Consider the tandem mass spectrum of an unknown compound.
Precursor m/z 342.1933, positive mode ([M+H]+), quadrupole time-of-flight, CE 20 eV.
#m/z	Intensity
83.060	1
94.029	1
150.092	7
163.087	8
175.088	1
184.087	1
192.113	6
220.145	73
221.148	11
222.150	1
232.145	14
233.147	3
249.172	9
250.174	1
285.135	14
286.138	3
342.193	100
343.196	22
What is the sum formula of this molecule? C18H23N5O2
Which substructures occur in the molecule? amide, lactam, imidazole
Molecular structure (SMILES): Cn1ccnc1C1C(CNC(=O)c2cc[nH]c2)CCC(=O)N1C1CC1
